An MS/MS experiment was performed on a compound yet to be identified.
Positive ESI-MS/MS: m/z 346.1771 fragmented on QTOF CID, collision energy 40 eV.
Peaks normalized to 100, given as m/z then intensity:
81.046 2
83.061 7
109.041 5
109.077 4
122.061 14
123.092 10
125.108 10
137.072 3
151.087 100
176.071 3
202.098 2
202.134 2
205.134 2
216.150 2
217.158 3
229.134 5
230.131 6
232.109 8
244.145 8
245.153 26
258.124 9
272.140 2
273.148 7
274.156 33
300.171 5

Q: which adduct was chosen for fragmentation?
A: [M+H]+
Q: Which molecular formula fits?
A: C18H23N3O4
Q: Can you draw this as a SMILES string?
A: CC(C)c1cc(C(=O)Nc2ccc(C)c(OC(C)C(=O)O)c2)n(C)n1
Q: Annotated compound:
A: 2-{2-methyl-5-[1-methyl-3-(propan-2-yl)-1H-pyrazole-5-amido]phenoxy}propanoic acid
